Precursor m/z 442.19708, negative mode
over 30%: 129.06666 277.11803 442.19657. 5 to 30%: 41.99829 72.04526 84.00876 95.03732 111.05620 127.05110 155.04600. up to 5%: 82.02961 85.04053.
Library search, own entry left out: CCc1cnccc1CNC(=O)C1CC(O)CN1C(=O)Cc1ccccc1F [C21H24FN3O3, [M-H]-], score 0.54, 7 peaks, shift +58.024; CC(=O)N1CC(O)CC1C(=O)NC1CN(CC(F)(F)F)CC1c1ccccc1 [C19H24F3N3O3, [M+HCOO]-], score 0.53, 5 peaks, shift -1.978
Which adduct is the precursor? [M-H]-
Formula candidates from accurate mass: C24H30FN3O2S (+0.2 ppm), C13H30ClF4N7O3 (+2.0 ppm), C23H29N3O6 (-2.9 ppm), C14H31F2N9OS2 (-3.9 ppm); 66 CHNOPSFCl formulas within 5 ppm
Which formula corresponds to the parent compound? C23H29N3O6
Precursor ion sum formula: C23H28N3O6-
Peak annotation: 277.11803 C14H17N2O4-; 155.04600 C6H7N2O3-; 129.06666 C5H9N2O2-; 72.04526 C3H6NO-; 41.99829 CNO-
Calculate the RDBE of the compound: 11
Groups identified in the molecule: carboxylic acid; amide; alcohol; benzene ring; pyrrolidine
Substance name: VHL Ligand 8
Putative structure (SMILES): C(=O)(NC(CC(=O)O)c1ccccc1)C1CC(O)CN1C(=O)C(c1cc(C)no1)C(C)C
Instrument: Orbitrap ID-X, MSn scans merged into one pseudo-MS2
Which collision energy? NCE 20/30/40/60 merged
